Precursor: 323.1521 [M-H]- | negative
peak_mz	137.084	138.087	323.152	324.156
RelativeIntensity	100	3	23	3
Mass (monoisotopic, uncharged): 324.1586. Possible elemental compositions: C18H20N4O2 (+2.3 ppm), C17H24O6 (+6.4 ppm), C16H19F3N4 (+9.9 ppm); 34 CHNOPSFCl formulas within 10 ppm. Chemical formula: C18H20N4O2. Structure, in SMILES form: O=C(Cc1coc2c(C)c(C)ccc12)N1CCCC1c1nc[nH]n1. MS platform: Bruker timsTOF Pro 2. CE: 20 eV. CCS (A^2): 183.2.
